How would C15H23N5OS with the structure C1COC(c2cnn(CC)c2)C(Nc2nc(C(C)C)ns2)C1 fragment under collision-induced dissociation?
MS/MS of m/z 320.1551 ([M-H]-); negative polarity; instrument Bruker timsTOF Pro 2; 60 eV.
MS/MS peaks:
m/z 91.0287/13(C5H3N2-) 95.0614/100(C5H7N2-) 118.0415/74 119.0380/20 146.0587/14 147.0687/37 160.0751/10(C10H10NO-) 162.1043/9(C9H12N3-) 163.0752/23(C8H9N3O-) 173.0838/18 174.0648/13 191.0933/33 219.1208/13 219.1237/8 219.1281/13.
